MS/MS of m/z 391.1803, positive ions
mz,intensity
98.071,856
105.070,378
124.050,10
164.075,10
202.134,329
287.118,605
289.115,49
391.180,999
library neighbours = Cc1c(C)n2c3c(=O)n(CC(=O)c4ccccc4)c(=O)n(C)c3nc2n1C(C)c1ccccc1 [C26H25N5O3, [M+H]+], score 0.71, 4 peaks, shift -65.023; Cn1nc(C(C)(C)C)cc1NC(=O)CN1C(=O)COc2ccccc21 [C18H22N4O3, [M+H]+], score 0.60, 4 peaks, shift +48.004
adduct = [M+H]+
neutral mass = 390.1726
formula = C19H26N4O3S
precursor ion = C19H27N4O3S+
fragments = 202.134 C12H16N3+; 105.070 C8H9+; 98.071 C4H8N3+
smiles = Cc1cn(C(C)c2ccccc2)nc1NC(=O)NCC1CCS(=O)(=O)CC1
instrument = Bruker timsTOF Pro 2
collision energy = 20 eV
ccs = 196.8
